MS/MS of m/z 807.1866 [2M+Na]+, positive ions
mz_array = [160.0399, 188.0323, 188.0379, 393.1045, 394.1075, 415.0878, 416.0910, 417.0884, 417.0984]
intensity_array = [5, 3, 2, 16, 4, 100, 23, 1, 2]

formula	C19H15F3N2O4
groups	amide; imide; methoxy; benzene ring; trifluoromethyl
smiles	COc1ccccc1N(CC(F)(F)F)C(=O)CN1C(=O)c2ccccc2C1=O
instrument	Bruker timsTOF Pro 2
collision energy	40 eV
ccs	266.8
